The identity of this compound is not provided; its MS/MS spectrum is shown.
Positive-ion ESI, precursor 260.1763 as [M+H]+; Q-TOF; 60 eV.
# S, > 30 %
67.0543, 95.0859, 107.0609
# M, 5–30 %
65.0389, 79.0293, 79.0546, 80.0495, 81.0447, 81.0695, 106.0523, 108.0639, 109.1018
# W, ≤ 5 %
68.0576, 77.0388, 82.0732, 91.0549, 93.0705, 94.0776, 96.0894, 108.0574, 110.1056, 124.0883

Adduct [M+H]+ -> M = 260.1763 - 1.0073 = 259.1690 Da
Taking C15H21N3O from the 6 candidates at 10 ppm (+2.2 ppm error, RDBE 7).
Peak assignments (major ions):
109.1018 C8H13+, loss of C7H9N3O
107.0609 C6H7N2+, loss of C9H15NO
95.0859 C7H11+, loss of C8H11N3O
81.0695 C6H9+, loss of C9H13N3O
80.0495 C5H6N+, loss of C10H16N2O
79.0293 C4H3N2+, loss of C11H19NO
67.0543 C5H7+, loss of C10H15N3O
The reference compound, C12CCC(C1)CC2CC(=O)NC(C)c1cnccn1, has the formula C15H21N3O.
